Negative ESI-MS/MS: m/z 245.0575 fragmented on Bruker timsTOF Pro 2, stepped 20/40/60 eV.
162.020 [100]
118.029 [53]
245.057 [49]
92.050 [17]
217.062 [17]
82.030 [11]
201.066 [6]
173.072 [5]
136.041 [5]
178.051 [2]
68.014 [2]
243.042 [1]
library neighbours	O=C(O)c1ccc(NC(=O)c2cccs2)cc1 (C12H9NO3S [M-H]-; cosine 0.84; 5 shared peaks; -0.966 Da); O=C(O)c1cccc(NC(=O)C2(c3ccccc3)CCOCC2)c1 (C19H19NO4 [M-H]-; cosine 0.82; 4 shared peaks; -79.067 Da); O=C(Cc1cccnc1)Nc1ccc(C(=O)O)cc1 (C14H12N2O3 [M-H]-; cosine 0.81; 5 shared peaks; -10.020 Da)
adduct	[M-H]-
formula	C12H10N2O4
precursor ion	C12H9N2O4-
rdbe	9
smiles	OC(=O)c1ccc(NC(=O)Cc2ccon2)cc1
